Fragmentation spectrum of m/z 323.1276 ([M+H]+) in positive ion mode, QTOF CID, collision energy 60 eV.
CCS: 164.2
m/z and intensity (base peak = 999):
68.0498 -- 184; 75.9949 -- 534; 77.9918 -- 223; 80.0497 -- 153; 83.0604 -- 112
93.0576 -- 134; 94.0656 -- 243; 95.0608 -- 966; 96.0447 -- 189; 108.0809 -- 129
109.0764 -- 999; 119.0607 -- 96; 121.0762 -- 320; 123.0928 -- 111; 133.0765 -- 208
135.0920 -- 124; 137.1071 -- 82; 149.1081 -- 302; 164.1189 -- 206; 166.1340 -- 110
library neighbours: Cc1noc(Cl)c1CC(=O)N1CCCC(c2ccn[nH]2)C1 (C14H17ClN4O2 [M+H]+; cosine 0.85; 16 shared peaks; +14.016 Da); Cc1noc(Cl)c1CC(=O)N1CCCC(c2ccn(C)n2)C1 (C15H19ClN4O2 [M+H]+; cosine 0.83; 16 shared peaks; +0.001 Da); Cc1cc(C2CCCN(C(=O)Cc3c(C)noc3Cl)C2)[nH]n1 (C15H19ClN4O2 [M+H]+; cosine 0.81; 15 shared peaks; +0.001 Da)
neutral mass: 322.1197
candidate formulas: C15H19ClN4O2 (+2.1 ppm), C12H23Cl2F3N2 (+4.0 ppm), C21H14N4 (-4.7 ppm), C13H23FN2O2S2 (+5.7 ppm), C8H15F5N6O2 (+8.3 ppm); 58 CHNOPSFCl formulas within 10 ppm
formula: C15H19ClN4O2
fragments: 149.1081 C9H13N2+; 121.0762 C7H9N2+; 109.0764 C6H9N2+; 95.0608 C5H7N2+; 75.9949 C2H3ClN+
smiles: Cc1noc(Cl)c1CC(=O)N1CCC(c2ccn(C)n2)CC1
